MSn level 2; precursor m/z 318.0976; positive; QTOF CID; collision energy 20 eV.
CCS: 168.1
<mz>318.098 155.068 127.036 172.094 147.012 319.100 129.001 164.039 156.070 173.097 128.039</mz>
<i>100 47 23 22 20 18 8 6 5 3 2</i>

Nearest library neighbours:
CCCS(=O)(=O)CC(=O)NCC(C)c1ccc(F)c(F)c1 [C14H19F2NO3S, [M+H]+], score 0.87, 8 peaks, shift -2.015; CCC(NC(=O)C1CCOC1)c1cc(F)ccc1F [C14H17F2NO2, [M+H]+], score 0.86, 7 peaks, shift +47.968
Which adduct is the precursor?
[M+H]+
Empirical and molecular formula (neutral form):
C14H17F2NO3S
Which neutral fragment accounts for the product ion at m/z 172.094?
C5H6O3S
Contained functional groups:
amide; sulfone; benzene ring; aryl fluoride
Structural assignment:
CC(CNC(=O)C1CCS(=O)(=O)C1)c1ccc(F)cc1F
What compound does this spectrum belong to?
N-[2-(2,4-difluorophenyl)propyl]-1,1-dioxo-1lambda6-thiolane-3-carboxamide
